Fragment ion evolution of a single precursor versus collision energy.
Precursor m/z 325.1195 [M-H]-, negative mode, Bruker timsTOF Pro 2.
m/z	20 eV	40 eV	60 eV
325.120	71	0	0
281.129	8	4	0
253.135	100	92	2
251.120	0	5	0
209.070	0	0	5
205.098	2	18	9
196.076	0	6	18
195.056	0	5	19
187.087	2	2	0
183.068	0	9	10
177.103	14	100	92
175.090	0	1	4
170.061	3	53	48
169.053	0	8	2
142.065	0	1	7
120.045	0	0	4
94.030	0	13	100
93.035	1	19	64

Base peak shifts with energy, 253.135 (C16H17N2O-) first, then 94.030 (C5H4NO-) at the top of the ramp.
Fragments	253.135 C16H17N2O-, 205.098 C11H13N2O2-, 195.056 C12H7N2O-, 177.103 C10H13N2O-, 170.061 C11H8NO-, 94.030 C5H4NO-, 93.035 C6H5O-
Formula	C18H18N2O4
Smiles	O=C(O)C1CCCCN1C(=O)c1cc(Oc2ccccc2)ccn1
Name	1-(4-phenoxypyridine-2-carbonyl)piperidine-2-carboxylic acid
